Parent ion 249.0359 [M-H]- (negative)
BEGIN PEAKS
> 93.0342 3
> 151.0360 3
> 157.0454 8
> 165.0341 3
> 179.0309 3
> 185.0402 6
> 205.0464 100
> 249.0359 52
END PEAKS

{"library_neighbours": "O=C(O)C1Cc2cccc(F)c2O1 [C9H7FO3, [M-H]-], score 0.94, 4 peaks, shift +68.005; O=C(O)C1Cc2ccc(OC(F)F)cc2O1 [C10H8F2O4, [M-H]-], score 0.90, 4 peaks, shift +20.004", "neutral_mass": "250.0442", "formula": "C13H8F2O3", "precursor_ion": "C13H7F2O3-", "smiles": "O=C(O)c1cc(-c2ccc(F)cc2F)ccc1O", "name": "diflunisal", "instrument": "Orbitrap ID-X", "collision_energy": "NCE 20/30/60 merged"}
